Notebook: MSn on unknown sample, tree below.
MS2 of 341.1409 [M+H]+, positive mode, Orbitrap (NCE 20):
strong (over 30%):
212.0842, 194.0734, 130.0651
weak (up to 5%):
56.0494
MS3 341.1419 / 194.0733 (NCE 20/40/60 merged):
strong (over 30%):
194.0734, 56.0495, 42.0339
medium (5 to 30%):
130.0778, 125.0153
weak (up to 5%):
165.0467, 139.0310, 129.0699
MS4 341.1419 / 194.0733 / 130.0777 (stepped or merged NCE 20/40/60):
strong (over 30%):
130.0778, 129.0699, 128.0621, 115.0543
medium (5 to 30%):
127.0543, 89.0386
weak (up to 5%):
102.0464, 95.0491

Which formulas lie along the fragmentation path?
C20H22ClN2O+, minus C9H9NO gives C11H13ClN+, minus CH3ClN gives C10H10+
Formula	C20H21ClN2O
Class	Phenylpiperidines
Smiles	OC1(c2ccc(Cl)cc2)CCN(Cc2c[nH]c3ccccc23)CC1
